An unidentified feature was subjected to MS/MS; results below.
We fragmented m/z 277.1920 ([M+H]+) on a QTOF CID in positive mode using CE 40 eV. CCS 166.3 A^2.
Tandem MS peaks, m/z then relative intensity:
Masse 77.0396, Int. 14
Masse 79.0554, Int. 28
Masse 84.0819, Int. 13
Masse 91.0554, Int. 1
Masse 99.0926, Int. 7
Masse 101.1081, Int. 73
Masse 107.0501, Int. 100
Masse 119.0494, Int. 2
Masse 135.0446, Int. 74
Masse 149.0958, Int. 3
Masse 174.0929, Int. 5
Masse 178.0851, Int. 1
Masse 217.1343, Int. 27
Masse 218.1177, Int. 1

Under [M+H]+, neutral M equals 277.1920 - 1.0073 = 276.1847 Da.
Against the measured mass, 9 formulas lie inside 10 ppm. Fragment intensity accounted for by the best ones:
C9H24N8S +0.9 ppm, 56%
C16H24N2O2 +3.4 ppm, 100%
C11H25ClN6 +6.5 ppm, 79%
C9H21FN8O +9.0 ppm, 66%
We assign C16H24N2O2, which fits the MS/MS peaks best (+3.4 ppm; RDBE = 6).
Consistent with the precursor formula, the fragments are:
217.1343 C13H17N2O+, loss of C3H8O
174.0929 C11H12NO+, loss of C5H13NO
135.0446 C8H7O2+, loss of C8H18N2
107.0501 C7H7O+, loss of C9H18N2O
101.1081 C5H13N2+, loss of C11H12O2
99.0926 C5H11N2+, loss of C11H14O2
84.0819 C5H10N+, loss of C11H15NO2
79.0554 C6H7+, loss of C10H18N2O2
77.0396 C6H5+, loss of C10H20N2O2; phenyl
Annotation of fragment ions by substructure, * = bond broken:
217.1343 *c1ccccc1CC(=O)N1CCNCC1C
135.0446 *Oc1ccccc1CC(*)=O
107.0501 *Cc1ccccc1O*
101.1081 *N1CCNCC1C
Solution: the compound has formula C16H24N2O2 and SMILES CC(C)Oc1ccccc1CC(=O)N1CCNCC1C.
